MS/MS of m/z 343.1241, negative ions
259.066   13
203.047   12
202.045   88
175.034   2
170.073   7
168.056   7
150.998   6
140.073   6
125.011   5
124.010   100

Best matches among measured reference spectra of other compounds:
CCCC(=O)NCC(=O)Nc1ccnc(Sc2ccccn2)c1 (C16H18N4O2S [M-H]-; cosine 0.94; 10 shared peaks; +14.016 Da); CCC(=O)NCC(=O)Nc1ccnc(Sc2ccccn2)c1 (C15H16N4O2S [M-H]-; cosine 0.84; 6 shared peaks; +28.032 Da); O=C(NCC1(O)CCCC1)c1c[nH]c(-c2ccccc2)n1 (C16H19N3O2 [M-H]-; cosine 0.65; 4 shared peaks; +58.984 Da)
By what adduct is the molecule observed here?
[M-H]-
Exact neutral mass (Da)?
344.1307
Assigned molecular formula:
C17H20N4O2S
Formula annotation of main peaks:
259.066 C12H11N4OS-; 202.045 C10H8N3S-; 170.073 C10H8N3-; 150.998 C6H3N2OS-; 140.073 C7H10NO2-; 124.010 C5H4N2S-
2D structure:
S(c1ccccn1)c1cc(NC(=O)CNC(=O)C(C)CC)ccn1
Which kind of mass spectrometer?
Bruker timsTOF Pro 2
Collision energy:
40 eV
CCS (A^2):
192.9
